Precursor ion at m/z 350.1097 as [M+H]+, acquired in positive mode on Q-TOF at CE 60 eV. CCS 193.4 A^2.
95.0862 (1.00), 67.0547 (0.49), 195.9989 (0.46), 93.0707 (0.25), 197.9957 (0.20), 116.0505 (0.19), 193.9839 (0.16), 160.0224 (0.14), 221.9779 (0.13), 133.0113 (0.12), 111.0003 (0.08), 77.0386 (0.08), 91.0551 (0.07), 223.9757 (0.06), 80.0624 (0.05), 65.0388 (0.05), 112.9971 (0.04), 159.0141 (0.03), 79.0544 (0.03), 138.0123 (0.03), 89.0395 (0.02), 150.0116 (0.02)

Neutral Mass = 349.1016
Formula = C17H20ClN3OS
Fragments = 195.9989 C9H7ClNS+; 95.0862 C7H11+; 67.0547 C5H7+
Smiles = C1(NC(=O)c2cc(-c3ccc(Cl)cc3)ns2)CCC(C)(N)CC1
